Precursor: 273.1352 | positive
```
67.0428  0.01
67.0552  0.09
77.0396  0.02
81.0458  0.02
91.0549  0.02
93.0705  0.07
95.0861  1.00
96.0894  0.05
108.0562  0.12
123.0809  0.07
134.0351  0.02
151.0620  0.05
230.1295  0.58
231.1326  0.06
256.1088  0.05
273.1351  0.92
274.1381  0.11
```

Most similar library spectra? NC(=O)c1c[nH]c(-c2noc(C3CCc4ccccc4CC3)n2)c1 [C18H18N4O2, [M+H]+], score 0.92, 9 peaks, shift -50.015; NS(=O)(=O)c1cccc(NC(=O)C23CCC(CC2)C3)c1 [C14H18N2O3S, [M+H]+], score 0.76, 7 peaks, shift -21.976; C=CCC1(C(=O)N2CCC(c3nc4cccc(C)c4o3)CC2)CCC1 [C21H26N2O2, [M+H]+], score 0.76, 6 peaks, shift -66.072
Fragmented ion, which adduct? [M+H]+
What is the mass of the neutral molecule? 272.1273
Formula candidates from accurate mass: C14H16N4O2 (+2.2 ppm), C10H21FO7 (+2.9 ppm), C11H20ClF3N2 (+4.5 ppm), C13H21ClN2O2 (-4.5 ppm), C9H17ClN8 (+5.3 ppm); 19 CHNOPSFCl formulas within 10 ppm
Which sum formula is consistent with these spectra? C14H16N4O2
Product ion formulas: 230.1295 C13H16N3O+; 108.0562 C5H6N3+; 95.0861 C7H11+
What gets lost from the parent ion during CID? CHNO (isocyanic acid) to 230.1295
Candidate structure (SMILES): NC(=O)c1c[nH]c(-c2noc(C3CC4CCC3C4)n2)c1
Which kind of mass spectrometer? Bruker timsTOF Pro 2
CE: stepped 20/40/60 eV
Collision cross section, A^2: 175.3
